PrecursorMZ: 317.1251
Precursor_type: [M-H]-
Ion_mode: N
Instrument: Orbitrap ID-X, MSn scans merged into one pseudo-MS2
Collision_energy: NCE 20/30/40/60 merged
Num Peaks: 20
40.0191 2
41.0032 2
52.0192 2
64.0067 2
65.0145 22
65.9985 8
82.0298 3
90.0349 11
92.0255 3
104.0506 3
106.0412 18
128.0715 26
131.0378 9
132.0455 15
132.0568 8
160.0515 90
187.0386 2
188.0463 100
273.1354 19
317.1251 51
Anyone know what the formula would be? C15H18N4O4. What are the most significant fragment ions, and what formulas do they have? 273.1354 C14H17N4O2-, 188.0463 C9H6N3O2-, 160.0515 C8H6N3O-, 128.0715 C6H10NO2-, 106.0412 C5H4N3-. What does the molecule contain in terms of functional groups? carboxylic acid; amide; piperidine; pyrazole; pyrimidine. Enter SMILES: Cc1nc2cc[nH]n2c(=O)c1CC(=O)N1CCCC(C(=O)O)C1.
